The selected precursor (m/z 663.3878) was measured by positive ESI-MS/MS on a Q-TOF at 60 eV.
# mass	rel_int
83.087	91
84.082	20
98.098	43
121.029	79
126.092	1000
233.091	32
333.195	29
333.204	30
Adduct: [2M+H]+. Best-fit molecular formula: C18H25N3O3. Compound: 3-[4-(4-methylpiperidine-1-carbonyl)piperazine-1-carbonyl]phenol. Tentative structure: CC1CCN(C(=O)N2CCN(C(=O)c3cccc(O)c3)CC2)CC1.
